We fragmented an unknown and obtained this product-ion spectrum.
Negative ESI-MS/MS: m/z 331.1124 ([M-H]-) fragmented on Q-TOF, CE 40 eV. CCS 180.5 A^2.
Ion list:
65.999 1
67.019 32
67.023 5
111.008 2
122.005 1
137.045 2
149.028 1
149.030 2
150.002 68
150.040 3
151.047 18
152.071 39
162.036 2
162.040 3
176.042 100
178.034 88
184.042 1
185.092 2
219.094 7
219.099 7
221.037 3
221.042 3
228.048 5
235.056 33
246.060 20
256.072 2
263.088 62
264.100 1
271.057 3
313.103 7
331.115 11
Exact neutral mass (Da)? 332.1195
What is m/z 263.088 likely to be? C13H15N2O2S-
Empirical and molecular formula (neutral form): C17H20N2O3S
rdbe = 9
Which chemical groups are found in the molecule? amide, furan, thiophene
Predicted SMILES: CCCNC(=O)c1c(NC(=O)c2ccco2)sc2c1CCCC2
